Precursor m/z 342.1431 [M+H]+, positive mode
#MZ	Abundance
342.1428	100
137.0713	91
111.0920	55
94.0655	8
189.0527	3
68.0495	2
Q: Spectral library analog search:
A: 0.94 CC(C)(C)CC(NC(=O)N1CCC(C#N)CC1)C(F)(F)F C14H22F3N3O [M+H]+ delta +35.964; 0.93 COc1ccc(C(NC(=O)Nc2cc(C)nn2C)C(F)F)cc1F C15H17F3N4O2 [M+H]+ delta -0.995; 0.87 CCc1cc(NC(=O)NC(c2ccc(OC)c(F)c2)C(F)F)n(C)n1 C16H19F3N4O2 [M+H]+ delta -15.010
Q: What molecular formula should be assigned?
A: C16H18F3N3O2
Q: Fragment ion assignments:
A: 189.0527 C9H8F3O+, 137.0713 C7H9N2O+, 111.0920 C6H11N2+, 94.0655 C6H8N+
Q: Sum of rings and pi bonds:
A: 8
Q: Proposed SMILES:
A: N#CC1CCN(C(=O)NCCc2ccc(OC(F)(F)F)cc2)CC1
Q: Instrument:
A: Bruker timsTOF Pro 2
Q: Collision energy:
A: 20 eV
Q: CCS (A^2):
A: 173.2
